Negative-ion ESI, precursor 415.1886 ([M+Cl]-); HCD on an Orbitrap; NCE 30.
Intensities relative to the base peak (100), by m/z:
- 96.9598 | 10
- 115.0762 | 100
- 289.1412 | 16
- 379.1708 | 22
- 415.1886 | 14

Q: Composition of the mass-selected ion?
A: C21H32ClO6-
Q: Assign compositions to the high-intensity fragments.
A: 115.0762 C6H11O2-
Q: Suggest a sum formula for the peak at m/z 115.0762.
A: C6H11O2-
Q: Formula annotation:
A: C21H32O6
Q: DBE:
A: 6
Q: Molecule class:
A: Organoheterocyclic compounds / Naphthofurans
Q: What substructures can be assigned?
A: ester, lactone, alcohol
Q: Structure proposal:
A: CCCCCC(=O)OC1C=C2C(=O)OCC2(O)C2(C)CCC(O)C(C)(C)C12
